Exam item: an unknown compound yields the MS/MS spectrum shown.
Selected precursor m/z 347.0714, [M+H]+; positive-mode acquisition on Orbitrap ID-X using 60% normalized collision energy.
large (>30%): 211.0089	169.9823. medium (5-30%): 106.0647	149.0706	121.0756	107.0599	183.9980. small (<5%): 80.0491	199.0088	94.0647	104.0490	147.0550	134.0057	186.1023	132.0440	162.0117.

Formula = C16H15ClN4OS
Smiles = c1ccc(Cl)c2nc(N(C)CC(=O)NCc3ccncc3)sc12
